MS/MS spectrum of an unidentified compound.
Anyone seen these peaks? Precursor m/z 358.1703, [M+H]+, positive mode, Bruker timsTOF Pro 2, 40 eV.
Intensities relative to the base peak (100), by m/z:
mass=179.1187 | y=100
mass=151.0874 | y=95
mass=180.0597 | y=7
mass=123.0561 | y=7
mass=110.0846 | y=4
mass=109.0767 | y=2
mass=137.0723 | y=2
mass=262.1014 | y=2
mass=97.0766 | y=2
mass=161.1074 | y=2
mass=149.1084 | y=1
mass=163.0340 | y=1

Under [M+H]+, neutral M equals 358.1703 - 1.0073 = 357.1630 Da.
Elemental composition C18H23N5OS (+1.9 ppm, RDBE 10), picked from 52 formulas within 10 ppm.
The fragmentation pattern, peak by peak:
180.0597 C8H10N3S+, loss of C10H14N2O
179.1187 C10H15N2O+, loss of C8H9N3S
151.0874 C8H11N2O+, loss of C10H13N3S
123.0561 C6H7N2O+, loss of C12H17N3S
110.0846 C6H10N2+, loss of C12H14N3OS
Substructure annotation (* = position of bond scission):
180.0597 *Nc1nc(C)nc2scc(C)c12
179.1187 *C1CCCOC1c1nccn1CC
123.0561 *OC(*)c1nccn1CC
110.0846 *C(*)c1nccn1CC
Candidate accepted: C(C)n1ccnc1C1OCCCC1Nc1nc(C)nc2scc(C)c12, C18H23N5OS.
